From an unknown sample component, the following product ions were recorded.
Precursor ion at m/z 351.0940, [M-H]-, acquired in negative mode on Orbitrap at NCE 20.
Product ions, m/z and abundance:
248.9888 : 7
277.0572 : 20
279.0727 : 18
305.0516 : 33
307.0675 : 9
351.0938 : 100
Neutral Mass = 352.1028
Fragments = 307.0675 C13H15N4OS2-, 305.0516 C13H13N4OS2-, 279.0727 C12H15N4S2-, 277.0572 C12H13N4S2-
Formula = C15H20N4O2S2
Rdbe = 8
Groups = ester; thioether; thiophene; pyrimidine
Smiles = n1c(SC)nc2sc(C(=O)OCC)c3c2c1N(CCCC)CN3
